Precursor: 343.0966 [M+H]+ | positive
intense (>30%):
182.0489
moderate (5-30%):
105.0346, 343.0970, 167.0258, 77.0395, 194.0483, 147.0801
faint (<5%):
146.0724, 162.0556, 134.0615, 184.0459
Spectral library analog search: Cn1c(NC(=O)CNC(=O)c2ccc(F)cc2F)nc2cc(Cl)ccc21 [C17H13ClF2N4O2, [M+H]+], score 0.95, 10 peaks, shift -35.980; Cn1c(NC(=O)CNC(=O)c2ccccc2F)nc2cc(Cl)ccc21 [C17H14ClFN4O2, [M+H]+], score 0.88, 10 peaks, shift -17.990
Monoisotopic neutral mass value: 342.0884
Deduce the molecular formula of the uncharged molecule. C17H15ClN4O2
Annotated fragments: 194.0483 C9H9ClN3+; 182.0489 C8H9ClN3+; 105.0346 C7H5O+; 77.0395 C6H5+
Structure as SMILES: Cn1c(NC(=O)CNC(=O)c2ccccc2)nc2cc(Cl)ccc21
Which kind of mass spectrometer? Bruker timsTOF Pro 2
Energy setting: stepped 20/40/60 eV
CCS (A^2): 181.8
